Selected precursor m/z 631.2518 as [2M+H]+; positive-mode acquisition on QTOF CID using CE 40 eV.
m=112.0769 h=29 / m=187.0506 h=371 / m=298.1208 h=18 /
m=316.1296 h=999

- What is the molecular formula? C16H17N3O4
- Which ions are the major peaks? 316.1296 C16H18N3O4+, 187.0506 C10H7N2O2+
- rdbe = 10
- Report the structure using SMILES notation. c1c(C(=O)N2CCC(C(=O)O)CC2)cccc1-c1noc(C)n1
- Compound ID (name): 1-[3-(5-methyl-1,2,4-oxadiazol-3-yl)benzoyl]piperidine-4-carboxylic acid
